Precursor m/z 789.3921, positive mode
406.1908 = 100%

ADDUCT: [2M+Na]+
FORMULA: C22H26FN3O2
PRECURSOR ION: C44H52F2N6NaO4+
INSTRUMENT: Bruker timsTOF Pro 2
COLLISION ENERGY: 20/40/60 eV combined
CCS: 270.4
